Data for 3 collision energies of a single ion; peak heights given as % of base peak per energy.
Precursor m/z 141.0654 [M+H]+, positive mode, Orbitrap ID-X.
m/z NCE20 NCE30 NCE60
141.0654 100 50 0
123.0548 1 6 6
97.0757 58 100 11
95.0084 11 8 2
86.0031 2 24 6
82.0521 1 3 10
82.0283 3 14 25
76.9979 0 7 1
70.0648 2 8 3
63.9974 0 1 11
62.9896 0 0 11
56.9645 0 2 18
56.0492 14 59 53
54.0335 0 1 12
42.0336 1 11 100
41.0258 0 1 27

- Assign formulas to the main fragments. 97.0757 C5H9N2+, 82.0521 C4H6N2+
- Assigned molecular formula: C6H8N2O2
- Give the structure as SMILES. Cn1cc(C(=O)O)c(C)n1
- Identify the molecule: 1,3-Dimethyl-1H-pyrazole-4-carboxylic acid
